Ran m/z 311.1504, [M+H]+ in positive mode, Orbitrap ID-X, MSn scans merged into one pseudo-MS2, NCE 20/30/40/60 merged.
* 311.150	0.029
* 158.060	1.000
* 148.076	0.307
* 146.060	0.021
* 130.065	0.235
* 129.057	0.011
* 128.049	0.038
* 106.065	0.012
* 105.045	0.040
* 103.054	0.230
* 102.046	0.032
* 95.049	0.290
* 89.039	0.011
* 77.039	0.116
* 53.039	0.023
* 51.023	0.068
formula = C17H18N4O2
fragments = 158.060 C10H8NO+; 130.065 C9H8N+; 128.049 C9H6N+; 105.045 C6H5N2+; 95.049 C6H7O+; 77.039 C6H5+; 51.023 C4H3+
groups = amide; benzene ring; indole; piperidine
smiles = Cn1ccc2c(C(=O)N3CCC(c4ncon4)CC3)cccc21
